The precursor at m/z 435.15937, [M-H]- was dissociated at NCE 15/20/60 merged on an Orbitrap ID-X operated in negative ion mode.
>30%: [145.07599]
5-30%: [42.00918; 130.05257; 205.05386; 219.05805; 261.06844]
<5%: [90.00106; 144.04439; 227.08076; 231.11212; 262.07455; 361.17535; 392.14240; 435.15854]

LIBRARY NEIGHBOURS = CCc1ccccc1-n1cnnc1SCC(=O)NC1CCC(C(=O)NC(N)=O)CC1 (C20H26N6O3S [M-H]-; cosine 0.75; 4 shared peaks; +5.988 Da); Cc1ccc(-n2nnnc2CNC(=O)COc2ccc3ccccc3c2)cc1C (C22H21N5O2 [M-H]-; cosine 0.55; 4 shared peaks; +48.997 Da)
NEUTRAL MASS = 436.1681
FORMULA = C22H24N6O2S
CLASS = Tetrazoles
GROUPS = amide; methoxy; thioether; benzene ring; indole
SMILES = CCc1ccccc1-n1nnnc1SCC(=O)NCCc1c[nH]c2cc(OC)ccc12
NAME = 2-[1-(2-ethylphenyl)tetrazol-5-yl]sulfanyl-N-[2-(6-methoxy-1H-indol-3-yl)ethyl]acetamide
